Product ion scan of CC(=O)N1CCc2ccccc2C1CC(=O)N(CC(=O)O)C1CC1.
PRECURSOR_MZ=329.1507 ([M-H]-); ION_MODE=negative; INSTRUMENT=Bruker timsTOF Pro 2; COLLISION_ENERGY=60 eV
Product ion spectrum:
[72.0435:3]
[114.0558:15]
[115.0549:34]
[116.0501:3]
[133.0666:2]
[143.0501:100]
[144.0816:4]
[145.0769:2]
[172.0839:3]
